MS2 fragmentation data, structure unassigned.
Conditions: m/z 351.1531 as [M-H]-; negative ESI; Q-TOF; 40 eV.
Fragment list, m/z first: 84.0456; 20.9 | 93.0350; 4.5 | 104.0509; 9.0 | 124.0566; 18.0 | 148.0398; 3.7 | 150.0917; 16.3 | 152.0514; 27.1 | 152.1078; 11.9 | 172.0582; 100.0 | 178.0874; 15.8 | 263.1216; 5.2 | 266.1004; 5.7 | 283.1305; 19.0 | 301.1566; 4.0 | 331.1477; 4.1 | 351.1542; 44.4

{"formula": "C18H22F2N2O3", "groups": "amide, benzene ring, piperidine", "smiles": "Cc1ccc(NC(=O)C2CCN(C(=O)C3CC3)CC2)cc1OC(F)F", "name": "1-cyclopropanecarbonyl-N-[3-(difluoromethoxy)-4-methylphenyl]piperidine-4-carboxamide"}
